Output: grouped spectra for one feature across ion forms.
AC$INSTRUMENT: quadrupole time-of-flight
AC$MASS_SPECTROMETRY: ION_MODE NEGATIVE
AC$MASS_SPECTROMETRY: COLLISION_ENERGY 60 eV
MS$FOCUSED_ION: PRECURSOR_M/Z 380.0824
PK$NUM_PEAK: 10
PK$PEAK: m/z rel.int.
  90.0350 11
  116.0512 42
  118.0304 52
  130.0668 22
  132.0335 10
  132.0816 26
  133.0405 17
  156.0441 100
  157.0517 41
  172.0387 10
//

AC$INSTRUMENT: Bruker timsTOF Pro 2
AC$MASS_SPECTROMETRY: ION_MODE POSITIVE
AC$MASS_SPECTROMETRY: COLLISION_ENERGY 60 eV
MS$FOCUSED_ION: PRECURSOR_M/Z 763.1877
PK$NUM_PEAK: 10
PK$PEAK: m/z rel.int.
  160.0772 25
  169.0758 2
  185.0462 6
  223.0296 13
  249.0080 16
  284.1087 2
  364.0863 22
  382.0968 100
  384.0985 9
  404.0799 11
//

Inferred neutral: 381.0897 from 380.0824 as [M-H]-; 381.0902 from 763.1877 as [2M+H]+
FORMULA: C18H15N5O3S
FRAGMENTS: from the [2M+H]+ precursor, 382.0968 C18H16N5O3S+; 364.0863 C18H14N5O2S+; 249.0080 C9H5N4O3S+; 185.0462 C9H5N4O+; 160.0772 C10H10NO+
SMILES: CC1Cc2ccccc2N1C(=O)c1nc2n(n1)-c1ccccc1S(=O)(=O)N2
